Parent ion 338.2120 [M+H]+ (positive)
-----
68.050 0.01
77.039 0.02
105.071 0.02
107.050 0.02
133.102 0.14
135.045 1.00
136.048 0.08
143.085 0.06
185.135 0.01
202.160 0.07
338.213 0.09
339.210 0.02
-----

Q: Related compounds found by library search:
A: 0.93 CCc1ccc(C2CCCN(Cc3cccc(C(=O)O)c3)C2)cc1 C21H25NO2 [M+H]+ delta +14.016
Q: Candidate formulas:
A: C14H29ClFN5O (+0.8 ppm), C22H27NO2 (+1.6 ppm), C14H32ClN5S (-5.8 ppm), C16H32ClNO4 (+8.1 ppm); 23 CHNOPSFCl formulas within 10 ppm
Q: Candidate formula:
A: C22H27NO2
Q: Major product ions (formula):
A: 202.160 C14H20N+; 135.045 C8H7O2+; 133.102 C10H13+
Q: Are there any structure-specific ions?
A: 77.039 = phenyl
Q: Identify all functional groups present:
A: carboxylic acid; tertiary amine; benzene ring; pyrrolidine
Q: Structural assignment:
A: OC(=O)c1cccc(CN2CCC(Cc3ccc(C(C)C)cc3)C2)c1
Q: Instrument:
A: Bruker timsTOF Pro 2
Q: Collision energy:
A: 40 eV
Q: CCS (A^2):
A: 178.3
